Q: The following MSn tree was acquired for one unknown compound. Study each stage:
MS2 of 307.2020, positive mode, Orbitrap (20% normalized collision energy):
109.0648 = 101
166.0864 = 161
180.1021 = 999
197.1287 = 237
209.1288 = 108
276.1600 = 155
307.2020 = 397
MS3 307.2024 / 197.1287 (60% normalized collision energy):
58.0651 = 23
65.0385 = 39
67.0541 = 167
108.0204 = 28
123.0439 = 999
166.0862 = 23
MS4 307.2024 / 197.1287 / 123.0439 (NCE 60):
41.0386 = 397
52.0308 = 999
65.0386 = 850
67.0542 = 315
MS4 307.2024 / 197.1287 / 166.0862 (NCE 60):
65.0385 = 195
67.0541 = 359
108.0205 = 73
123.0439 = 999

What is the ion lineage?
C17H27N2O3+, minus C7H10O gives C10H17N2O2+, minus C3H10N2 gives C7H7O2+
C17H27N2O3+, minus C7H10O gives C10H17N2O2+, minus CH5N gives C9H12NO2+
{"adduct": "[M+H]+", "formula": "C17H26N2O3", "smiles": "CCc1ccc(C(=O)N2CCN(C)C3(CCOCC3)CC2)o1"}
